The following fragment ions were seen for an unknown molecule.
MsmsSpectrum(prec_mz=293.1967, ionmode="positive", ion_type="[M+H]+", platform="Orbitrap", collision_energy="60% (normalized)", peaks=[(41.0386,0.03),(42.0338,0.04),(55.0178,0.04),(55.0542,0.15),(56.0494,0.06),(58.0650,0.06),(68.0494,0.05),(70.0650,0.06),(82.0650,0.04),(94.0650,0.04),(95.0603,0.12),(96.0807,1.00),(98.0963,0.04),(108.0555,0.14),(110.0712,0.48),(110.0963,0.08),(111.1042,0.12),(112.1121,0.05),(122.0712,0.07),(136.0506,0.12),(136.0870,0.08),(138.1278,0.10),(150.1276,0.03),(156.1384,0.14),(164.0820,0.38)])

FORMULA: C15H24N4O2
SMILES: Cn1cc(N2CCC(N3CCC(O)C(C)(C)C3)C2=O)cn1
